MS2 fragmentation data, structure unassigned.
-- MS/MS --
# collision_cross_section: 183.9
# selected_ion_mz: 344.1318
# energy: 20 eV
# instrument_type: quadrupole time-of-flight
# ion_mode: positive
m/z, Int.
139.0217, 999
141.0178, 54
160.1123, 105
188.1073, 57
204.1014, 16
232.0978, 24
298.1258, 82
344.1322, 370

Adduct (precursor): [M+H]+
Calc. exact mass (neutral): 343.1242
Write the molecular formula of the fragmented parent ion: C19H22NO3S+
Which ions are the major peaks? 298.1258 C18H20NOS+; 188.1073 C12H14NO+; 160.1123 C11H14N+; 139.0217 C7H7OS+
Calculated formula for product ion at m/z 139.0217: C7H7OS+
Characteristic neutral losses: CH2O2 (formic acid (or H2O + CO)) to 298.1258
So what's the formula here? C19H21NO3S
RDB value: 10
Substructures: carboxylic acid; amide; benzene ring; piperidine; thiophene
Canonical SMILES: Cc1cc(C(=O)N2CCC(C(=O)O)(c3ccccc3)CC2)c(C)s1
